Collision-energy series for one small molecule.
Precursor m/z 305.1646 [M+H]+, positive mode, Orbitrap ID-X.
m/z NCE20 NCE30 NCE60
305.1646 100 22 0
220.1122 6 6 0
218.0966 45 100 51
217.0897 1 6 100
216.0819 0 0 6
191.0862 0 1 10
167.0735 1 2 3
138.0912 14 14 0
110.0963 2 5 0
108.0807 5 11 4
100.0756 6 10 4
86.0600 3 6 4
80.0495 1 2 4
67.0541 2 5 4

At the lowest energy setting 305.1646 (C20H21N2O+) is the base peak; at the highest, 217.0897 (C16H11N+) is.
{"formula": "C20H20N2O", "smiles": "C(#CCn1c2ccccc2c2ccccc21)CN1CCOCC1"}
